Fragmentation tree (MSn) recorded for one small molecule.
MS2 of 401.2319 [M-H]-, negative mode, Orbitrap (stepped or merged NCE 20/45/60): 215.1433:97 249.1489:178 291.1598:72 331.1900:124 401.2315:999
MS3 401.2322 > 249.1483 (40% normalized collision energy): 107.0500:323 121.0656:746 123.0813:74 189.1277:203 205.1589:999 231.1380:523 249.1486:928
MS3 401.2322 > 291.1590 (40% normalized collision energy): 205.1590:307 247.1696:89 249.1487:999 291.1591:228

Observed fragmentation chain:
C24H33O5- -(C9H12O2)-> C15H21O3-
C24H33O5- -(C7H10O)-> C17H23O4-
- Best-fit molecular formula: C24H34O5
- Class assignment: Lipids and lipid-like molecules > Steroids and steroid derivatives > Bile acids, alcohols and derivatives
- Known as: dehydrocholic acid
- Tentative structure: CC(CCC(=O)O)C1CCC2C3C(=O)CC4CC(=O)CCC4(C)C3CC(=O)C12C
